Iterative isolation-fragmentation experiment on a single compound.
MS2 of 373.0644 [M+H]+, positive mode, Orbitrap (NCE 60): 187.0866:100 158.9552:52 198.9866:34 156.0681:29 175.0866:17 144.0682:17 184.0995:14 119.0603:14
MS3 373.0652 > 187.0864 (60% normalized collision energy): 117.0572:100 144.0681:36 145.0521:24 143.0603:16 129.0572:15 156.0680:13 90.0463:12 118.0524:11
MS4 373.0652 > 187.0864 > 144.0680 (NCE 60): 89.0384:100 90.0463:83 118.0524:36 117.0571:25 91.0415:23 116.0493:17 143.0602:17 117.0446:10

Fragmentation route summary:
C17H18BrN4O+ -(C6H7BrN2)-> C11H11N2O+ -(C2H3O)-> C9H8N2+
- Best-fit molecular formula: C17H17BrN4O
- Any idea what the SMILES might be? COc1ccc2nccc(N3CC(Cn4cc(Br)cn4)C3)c2c1
